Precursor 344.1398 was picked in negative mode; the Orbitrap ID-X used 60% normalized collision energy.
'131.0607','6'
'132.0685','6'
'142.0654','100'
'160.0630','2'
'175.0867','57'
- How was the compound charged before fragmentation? [M-H]-
- Possible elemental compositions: C13H29ClFN3S2 (-1.4 ppm), C21H19N3O2 (-1.9 ppm), C15H30Cl2FNS (+3.1 ppm); 29 CHNOPSFCl formulas within 5 ppm
- State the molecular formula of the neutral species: C21H19N3O2
- Assigned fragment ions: 175.0867 C10H11N2O-, 142.0654 C10H8N-, 132.0685 C8H8N2-, 131.0607 C8H7N2-
- Determine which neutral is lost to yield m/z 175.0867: C11H7NO
- Identify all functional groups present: amide, urea, benzene ring
- Putative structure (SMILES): CC(=O)N1CCc2cc(NC(=O)Nc3cccc4ccccc34)ccc21
